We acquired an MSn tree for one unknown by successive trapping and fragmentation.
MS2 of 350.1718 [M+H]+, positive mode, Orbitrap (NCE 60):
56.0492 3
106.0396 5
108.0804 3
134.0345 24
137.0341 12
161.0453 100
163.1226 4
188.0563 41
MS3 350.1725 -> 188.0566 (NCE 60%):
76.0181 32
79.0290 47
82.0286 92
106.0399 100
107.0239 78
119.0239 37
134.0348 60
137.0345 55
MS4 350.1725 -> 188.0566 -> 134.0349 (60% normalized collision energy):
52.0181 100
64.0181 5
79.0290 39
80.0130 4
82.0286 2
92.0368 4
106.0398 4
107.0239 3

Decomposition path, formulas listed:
C18H20N7O+ -(C10H14N2)-> C8H6N5O+ -(C2H2N2)-> C6H4N3O+
Q: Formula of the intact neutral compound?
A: C18H19N7O
Q: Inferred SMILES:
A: O=C(Nc1ccc(-n2nccn2)nc1)N1CCC(c2cccnc2)CC1
Q: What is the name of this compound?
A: 4-(pyridin-3-yl)-N-[6-(2H-1,2,3-triazol-2-yl)pyridin-3-yl]piperidine-1-carboxamide
